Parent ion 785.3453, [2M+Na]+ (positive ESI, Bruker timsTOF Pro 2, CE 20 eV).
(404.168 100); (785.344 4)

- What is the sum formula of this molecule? C18H22F3N5O
